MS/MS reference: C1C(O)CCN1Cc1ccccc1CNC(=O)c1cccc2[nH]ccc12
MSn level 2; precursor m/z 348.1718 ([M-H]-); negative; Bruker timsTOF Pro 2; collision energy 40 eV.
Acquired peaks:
weak, up to 5%: [292.1453 [C18H18N3O-] 141.0445 [C9H5N2-]]
medium, 5 to 30%: [263.1195 [C17H15N2O-] 261.1035 [C17H13N2O-] 143.0373 [C9H5NO-]]
strong, over 30%: [348.1726 [C21H22N3O2-] 159.0566 [C9H7N2O-] 116.0504 [C8H6N-] 115.0424 [C8H5N-]]
Ion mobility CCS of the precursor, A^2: 181.2
